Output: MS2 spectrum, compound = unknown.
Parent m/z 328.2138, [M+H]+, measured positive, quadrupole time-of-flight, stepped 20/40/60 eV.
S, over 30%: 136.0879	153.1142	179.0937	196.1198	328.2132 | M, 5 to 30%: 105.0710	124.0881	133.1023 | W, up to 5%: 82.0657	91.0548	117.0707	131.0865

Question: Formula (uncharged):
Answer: C18H25N5O
Question: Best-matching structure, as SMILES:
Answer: Cc1cc(C)cc(C(C)NC(=O)NCc2nnc3n2CCCC3)c1
